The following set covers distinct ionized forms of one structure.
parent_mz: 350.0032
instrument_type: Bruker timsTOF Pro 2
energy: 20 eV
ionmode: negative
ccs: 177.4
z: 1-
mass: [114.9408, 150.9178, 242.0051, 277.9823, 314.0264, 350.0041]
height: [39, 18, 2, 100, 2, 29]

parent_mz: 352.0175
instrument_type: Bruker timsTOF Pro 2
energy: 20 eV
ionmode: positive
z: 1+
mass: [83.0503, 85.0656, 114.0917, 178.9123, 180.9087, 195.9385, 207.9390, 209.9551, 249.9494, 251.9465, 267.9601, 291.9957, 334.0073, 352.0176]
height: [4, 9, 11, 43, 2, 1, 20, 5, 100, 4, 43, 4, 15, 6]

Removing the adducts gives 351.0105 from 350.0032 as [M-H]-; 351.0102 from 352.0175 as [M+H]+.
Elemental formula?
C13H15Cl2NO4S
Base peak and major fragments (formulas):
from the [M+H]+ precursor, 334.0073 C13H14Cl2NO3S+; 267.9601 C8H8Cl2NO3S+; 249.9494 C8H6Cl2NO2S+; 207.9390 C6H4Cl2NOS+; 178.9123 C5HCl2OS+
Structure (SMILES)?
Clc1sc(Cl)cc1C(=O)N(CCC(=O)O)C1CCOCC1
